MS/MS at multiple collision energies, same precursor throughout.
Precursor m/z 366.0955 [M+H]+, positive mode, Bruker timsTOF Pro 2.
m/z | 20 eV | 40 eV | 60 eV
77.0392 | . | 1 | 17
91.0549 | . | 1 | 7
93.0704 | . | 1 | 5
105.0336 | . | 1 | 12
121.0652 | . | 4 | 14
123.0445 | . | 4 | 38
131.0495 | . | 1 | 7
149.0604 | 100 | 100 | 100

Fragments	149.0604 C9H9O2+, 123.0445 C7H7O2+, 121.0652 C8H9O+, 105.0336 C7H5O+, 77.0392 C6H5+
Formula	C16H19N3O3S2
Smiles	CCN(Cc1ccc2c(c1)OCCO2)C(=O)CSc1nnc(C)s1
